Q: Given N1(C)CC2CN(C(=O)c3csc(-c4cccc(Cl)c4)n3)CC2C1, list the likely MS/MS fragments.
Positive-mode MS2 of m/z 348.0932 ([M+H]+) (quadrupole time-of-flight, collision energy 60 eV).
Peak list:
223.9946 / 10%
221.9789 / 96%
195.9992 / 5%
193.9834 / 100%
166.9726 / 7%
162.0115 / 6%
159.0148 / 22%
158.0065 / 3%
154.9728 / 5%
151.0187 / 5%
150.0113 / 28%
146.0404 / 4%
111.0002 / 4%
94.0660 / 3%
84.9747 / 4%
CCS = 184.9
